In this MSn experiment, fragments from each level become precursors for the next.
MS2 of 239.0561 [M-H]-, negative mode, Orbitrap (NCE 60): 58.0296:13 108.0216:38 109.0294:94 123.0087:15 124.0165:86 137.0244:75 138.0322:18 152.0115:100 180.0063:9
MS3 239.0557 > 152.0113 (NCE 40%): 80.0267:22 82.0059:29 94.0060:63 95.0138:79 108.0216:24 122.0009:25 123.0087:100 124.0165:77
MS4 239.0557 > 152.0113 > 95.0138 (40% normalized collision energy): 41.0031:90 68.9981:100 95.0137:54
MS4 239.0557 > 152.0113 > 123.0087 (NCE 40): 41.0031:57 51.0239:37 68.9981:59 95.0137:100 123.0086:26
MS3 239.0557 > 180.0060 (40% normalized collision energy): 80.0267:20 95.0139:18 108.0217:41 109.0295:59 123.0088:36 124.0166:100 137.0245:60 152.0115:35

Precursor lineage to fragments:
C11H11O6- -(C4H7O2)-> C7H4O4- -(C2HO2)-> C5H3O2-
C11H11O6- -(C4H7O2)-> C7H4O4- -(CHO)-> C6H3O3-
C11H11O6- -(C3H7O)-> C8H4O5-
{"formula": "C11H12O6", "smiles": "COc1c(O)cc2c(c1O)C(C(C)O)OC2=O"}
